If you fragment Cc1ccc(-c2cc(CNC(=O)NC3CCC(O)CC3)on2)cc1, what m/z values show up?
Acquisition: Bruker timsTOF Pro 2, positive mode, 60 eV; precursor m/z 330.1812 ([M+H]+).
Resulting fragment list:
up to 5%	65.0390 [C5H5+] 77.0388 [C6H5+] 106.0661 [C7H8N+] 129.0702 130.0658 [C9H8N+] 143.0736 [C10H9N+]
5 to 30%	79.0547 [C6H7+] 81.0702 [C6H9+] 105.0703 115.0546 117.0578 [C8H7N+] 117.0702 118.0656 [C8H8N+] 132.0811 [C9H10N+] 144.0811 [C10H10N+] 145.0661 158.0601 [C10H8NO+] 160.0759 [C10H10NO+] 172.0760 [C11H10NO+]
over 30%	91.0545 [C7H7+]
